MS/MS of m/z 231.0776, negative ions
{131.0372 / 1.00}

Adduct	[M-H]-
Formula	C12H12N2O3
Rdbe	8
Smiles	COc1ccc(-n2nc(C(=O)O)cc2C)cc1
Instrument	Orbitrap ID-X
Collision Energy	60% (normalized)
